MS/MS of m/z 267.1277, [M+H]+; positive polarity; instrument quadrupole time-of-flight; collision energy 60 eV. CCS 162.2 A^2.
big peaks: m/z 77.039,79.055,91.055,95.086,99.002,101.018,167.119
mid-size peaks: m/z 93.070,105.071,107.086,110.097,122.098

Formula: C12H18N4OS
Smiles: Cc1nnc(C(=O)NCC23CCCC2NCC3)s1
Name: rac-N-{[(3aR,6aR)-octahydrocyclopenta[b]pyrrol-3a-yl]methyl}-5-methyl-1,3,4-thiadiazole-2-carboxamide
